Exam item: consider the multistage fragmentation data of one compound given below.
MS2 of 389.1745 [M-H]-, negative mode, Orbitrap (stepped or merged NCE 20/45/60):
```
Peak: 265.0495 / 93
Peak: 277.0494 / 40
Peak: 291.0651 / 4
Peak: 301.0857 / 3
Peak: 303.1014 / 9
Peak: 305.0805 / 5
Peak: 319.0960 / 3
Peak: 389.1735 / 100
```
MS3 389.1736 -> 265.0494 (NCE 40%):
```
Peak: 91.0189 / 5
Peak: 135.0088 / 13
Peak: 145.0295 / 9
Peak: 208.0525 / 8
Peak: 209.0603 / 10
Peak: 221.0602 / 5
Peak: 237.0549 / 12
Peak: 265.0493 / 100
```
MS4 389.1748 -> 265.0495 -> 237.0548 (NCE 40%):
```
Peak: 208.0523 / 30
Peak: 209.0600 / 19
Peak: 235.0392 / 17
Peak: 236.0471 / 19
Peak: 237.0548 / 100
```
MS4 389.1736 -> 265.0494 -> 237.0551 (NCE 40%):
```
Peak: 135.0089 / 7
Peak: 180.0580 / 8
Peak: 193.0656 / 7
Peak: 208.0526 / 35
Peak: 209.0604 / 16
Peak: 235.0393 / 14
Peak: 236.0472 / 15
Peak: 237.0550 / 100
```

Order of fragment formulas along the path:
C25H25O4- -(C9H16)-> C16H9O4- -(CO)-> C15H9O3-
C25H25O4- -(C9H16)-> C16H9O4- -(CO)-> C15H9O3-
{"formula": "C25H26O4", "smiles": "CC(C)=CCCC(C)=CCc1cc(-c2coc3cc(O)ccc3c2=O)ccc1O", "name": "Corylifol A"}
